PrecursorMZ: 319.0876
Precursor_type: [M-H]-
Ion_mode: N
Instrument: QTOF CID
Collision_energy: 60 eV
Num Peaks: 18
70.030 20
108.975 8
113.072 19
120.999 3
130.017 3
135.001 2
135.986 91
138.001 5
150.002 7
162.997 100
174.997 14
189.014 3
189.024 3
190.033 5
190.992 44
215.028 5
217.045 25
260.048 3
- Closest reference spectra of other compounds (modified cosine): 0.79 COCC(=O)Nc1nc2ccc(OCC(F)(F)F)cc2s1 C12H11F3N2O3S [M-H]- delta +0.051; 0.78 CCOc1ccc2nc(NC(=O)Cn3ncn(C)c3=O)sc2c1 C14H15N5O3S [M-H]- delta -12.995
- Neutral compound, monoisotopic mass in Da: 320.0943
- Molecular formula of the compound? C14H16N4O3S
- Interpreted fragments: 217.045 C11H9N2OS-; 215.028 C11H7N2OS-; 190.992 C8H3N2O2S-; 174.997 C8H3N2OS-; 162.997 C7H3N2OS-; 150.002 C7H4NOS-; 113.072 C5H9N2O-; 70.030 C3H4NO-
- Functional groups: amide, methoxy, urea, benzene ring, pyrrolidine, thiazole
- Give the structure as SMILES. O=C(Nc1nc2ccc(OC)cc2s1)N1CCC(C(N)=O)C1
- Identity: N1-(6-methoxy-1,3-benzothiazol-2-yl)pyrrolidine-1,3-dicarboxamide
